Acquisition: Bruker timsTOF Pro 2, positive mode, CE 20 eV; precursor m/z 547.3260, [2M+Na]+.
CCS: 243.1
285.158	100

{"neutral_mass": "262.1681", "formula": "C15H22N2O2", "fragments": "285.158 C15H22N2NaO2+"}
